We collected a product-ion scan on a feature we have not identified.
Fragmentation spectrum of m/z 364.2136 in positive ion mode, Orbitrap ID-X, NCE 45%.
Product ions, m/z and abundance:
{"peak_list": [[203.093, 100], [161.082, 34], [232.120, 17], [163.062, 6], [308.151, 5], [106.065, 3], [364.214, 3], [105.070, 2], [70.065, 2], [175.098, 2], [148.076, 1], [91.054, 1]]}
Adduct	[M+H]+
Neutral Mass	363.2059
Precursor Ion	C21H26N5O+
Fragments	308.151 C17H18N5O+, 232.120 C11H14N5O+, 203.093 C10H11N4O+, 161.082 C8H9N4+
Formula	C21H25N5O
Rdbe	12
Groups	amide; benzene ring; pyrimidine
Smiles	Cc1nc2ncnn2c(C)c1CCC(=O)N1CC(C)(C)C1c1ccccc1
